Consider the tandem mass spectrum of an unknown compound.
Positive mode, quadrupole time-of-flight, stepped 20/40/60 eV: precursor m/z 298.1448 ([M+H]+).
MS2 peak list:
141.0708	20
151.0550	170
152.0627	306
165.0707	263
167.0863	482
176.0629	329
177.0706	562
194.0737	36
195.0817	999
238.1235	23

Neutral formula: C18H19NO3. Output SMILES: C(=O)(OC)C(C)NC(=O)C1CC1c1cccc2ccccc12.
